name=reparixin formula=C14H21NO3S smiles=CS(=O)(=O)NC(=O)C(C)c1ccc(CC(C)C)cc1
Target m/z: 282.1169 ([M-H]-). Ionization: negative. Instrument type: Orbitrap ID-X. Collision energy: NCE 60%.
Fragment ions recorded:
41.9981 100
63.9620 12
72.0087 3
76.9698 6
78.9729 5
78.9855 6
93.9964 21
